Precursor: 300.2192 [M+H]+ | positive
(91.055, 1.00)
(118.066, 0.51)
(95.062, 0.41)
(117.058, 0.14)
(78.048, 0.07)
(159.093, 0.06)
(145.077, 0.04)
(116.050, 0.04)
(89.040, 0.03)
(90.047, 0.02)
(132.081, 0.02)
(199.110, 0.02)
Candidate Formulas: C17H25N5 (+3.1 ppm), C11H27F2N5O2 (-4.5 ppm), C16H29NO4 (+7.6 ppm), C14H29N5S (-8.2 ppm); 6 CHNOPSFCl formulas within 10 ppm
Formula: C17H25N5
Fragments: 118.066 C8H8N+, 95.062 C5H7N2+, 91.055 C7H7+
Smiles: n1cc(CNc2cccc(CN3CCN(C)CC3)c2)cn1C
Name: N-[(1-methyl-1H-pyrazol-4-yl)methyl]-3-[(4-methylpiperazin-1-yl)methyl]aniline
Instrument: Bruker timsTOF Pro 2
Collision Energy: 60 eV
Ccs: 165.8
